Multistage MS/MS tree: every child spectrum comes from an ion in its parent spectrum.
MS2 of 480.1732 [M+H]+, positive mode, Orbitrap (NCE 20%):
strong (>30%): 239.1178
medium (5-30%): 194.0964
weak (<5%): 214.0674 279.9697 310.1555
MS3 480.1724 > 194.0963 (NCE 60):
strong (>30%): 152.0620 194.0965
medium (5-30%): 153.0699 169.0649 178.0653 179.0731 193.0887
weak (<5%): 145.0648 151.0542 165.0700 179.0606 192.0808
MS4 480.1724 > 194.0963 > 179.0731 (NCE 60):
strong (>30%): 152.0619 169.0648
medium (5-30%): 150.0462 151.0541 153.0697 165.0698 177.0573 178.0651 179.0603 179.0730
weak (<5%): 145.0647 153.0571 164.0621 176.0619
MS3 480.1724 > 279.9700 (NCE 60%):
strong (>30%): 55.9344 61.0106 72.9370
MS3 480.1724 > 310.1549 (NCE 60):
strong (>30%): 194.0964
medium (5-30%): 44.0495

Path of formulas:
C26H24F2N3O4+ -(C12H12F2N2O4)-> C14H12N+ -(CH3)-> C13H9N+
C26H24F2N3O4+ -(C8H4F2O2)-> C18H20N3O2+
{"formula": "C26H23F2N3O4", "smiles": "CC(NC(=O)C(O)c1cc(F)cc(F)c1)C(=O)NC1C(=O)N(C)c2ccccc2-c2ccccc21"}
